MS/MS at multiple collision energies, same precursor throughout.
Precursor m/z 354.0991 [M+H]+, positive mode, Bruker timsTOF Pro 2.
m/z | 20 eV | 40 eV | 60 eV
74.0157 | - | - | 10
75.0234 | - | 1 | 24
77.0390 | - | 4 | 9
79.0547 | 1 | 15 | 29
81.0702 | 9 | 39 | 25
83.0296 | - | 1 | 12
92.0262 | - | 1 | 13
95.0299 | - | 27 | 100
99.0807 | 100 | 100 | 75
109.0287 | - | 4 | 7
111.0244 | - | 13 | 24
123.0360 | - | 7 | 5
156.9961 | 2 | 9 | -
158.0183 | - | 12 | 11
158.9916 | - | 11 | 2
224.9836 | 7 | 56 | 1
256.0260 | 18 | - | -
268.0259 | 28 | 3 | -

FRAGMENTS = 268.0259 C9H9F3NO3S+; 256.0260 C8H9F3NO3S+; 224.9836 C7H4F3O3S+; 99.0807 C6H11O+; 92.0262 C6H4O+; 81.0702 C6H9+; 79.0547 C6H7+; 75.0234 C6H3+
FORMULA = C14H18F3NO4S
SMILES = c1ccc(OC(F)(F)F)c(S(=O)(=O)N(C)CC2CCOCC2)c1
